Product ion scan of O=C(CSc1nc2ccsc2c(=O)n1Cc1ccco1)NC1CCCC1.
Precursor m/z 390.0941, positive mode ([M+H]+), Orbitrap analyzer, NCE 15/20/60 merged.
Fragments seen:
strong (>30%): 305.005 [C13H9N2O3S2+] 81.033 [C5H5O+]
medium (5-30%): 390.094 [C18H20N3O3S2+] 53.038 [C4H5+]
